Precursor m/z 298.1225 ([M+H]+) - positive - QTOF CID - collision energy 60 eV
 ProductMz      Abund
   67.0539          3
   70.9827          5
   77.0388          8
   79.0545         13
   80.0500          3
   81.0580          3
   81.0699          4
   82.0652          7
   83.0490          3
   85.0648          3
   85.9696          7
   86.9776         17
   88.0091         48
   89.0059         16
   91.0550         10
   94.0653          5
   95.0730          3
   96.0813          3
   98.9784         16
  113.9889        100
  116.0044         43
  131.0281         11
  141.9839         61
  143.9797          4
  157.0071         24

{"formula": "C13H19N3O3S", "smiles": "COc1cnc(NC(=O)NC2(C3CCCCO3)CC2)s1", "name": "1-(5-methoxy-1,3-thiazol-2-yl)-3-[1-(oxan-2-yl)cyclopropyl]urea"}
